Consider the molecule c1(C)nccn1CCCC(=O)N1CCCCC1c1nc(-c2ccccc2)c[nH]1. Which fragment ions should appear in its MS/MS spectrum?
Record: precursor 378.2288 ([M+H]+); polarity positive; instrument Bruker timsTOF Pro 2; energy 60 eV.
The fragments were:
91.054 : 133; 94.065 : 49 C6H8N+; 103.055 : 39; 117.058 : 52 C8H7N+; 118.065 : 317 C8H8N+; 138.092 : 51 C8H12NO+; 145.077 : 85 C9H9N2+; 157.077 : 383 C10H9N2+; 170.084 : 55 C11H10N2+; 171.091 : 32 C11H11N2+; 182.084 : 126 C12H10N2+; 183.092 : 384 C12H11N2+; 195.092 : 202 C13H11N2+; 196.098 : 113 C13H12N2+; 209.107 : 77 C14H13N2+; 211.123 : 999 C14H15N2+
